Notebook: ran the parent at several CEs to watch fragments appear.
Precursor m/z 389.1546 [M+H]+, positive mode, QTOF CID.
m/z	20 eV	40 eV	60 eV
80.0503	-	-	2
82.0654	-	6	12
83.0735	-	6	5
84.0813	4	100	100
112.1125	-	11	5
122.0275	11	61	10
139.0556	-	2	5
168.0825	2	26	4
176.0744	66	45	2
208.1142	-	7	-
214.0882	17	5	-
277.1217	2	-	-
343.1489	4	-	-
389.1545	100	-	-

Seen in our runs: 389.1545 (C17H26FN2O5S+) tops the low-energy scan, 84.0813 (C5H10N+) tops the high-energy scan.
Determine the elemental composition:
C17H25FN2O5S
Canonical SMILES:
CCS(=O)(=O)N1CCC(N(CCOc2ccccc2F)CC(=O)O)CC1
